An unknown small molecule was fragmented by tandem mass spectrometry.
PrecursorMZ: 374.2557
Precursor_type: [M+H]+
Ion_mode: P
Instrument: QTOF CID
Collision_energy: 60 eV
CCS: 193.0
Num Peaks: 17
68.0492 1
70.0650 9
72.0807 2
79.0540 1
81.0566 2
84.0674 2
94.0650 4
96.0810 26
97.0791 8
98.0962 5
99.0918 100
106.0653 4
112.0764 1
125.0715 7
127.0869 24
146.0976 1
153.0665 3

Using [M+H]+, the arithmetic 374.2557 - 1.0073 gives 373.2484 Da for M.
formula_candidates=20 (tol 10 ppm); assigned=C20H31N5O2; error=+1.7 ppm; rdbe=8
Observed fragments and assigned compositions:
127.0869 C6H11N2O+, loss of C14H21N3O
125.0715 C6H9N2O+, loss of C14H23N3O
106.0653 C7H8N+, loss of C13H24N4O2
99.0918 C5H11N2+, loss of C15H21N3O2
98.0962 C6H12N+, loss of C14H20N4O2
96.0810 C6H10N+, loss of C14H22N4O2
70.0650 C4H8N+, loss of C16H24N4O2
Cleaved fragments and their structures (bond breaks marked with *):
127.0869 *CN1CCN(C)C(=O)C1
125.0715 *CN1CCN(C)C(=O)C1
106.0653 *CCc1ccccn1
98.0962 *CN1CCC(*)CC1
Compound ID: N-methyl-2-(4-methyl-3-oxopiperazin-1-yl)-N-{1-[2-(pyridin-2-yl)ethyl]piperidin-4-yl}acetamide; molecular formula C20H31N5O2; SMILES CN1CCN(CC(=O)N(C)C2CCN(CCc3ccccn3)CC2)CC1=O
